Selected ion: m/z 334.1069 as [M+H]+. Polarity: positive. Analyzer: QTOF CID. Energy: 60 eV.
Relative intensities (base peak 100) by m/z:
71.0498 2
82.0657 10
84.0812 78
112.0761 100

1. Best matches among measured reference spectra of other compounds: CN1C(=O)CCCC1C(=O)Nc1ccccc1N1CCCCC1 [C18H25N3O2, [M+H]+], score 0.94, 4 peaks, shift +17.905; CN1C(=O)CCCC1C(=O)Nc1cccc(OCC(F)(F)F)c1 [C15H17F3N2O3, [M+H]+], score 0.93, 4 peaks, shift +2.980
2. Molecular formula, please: C15H16ClN5O2
3. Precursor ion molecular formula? C15H17ClN5O2+
4. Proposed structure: CN1C(=O)CCCC1C(=O)Nc1nc(-c2ccc(Cl)cc2)n[nH]1
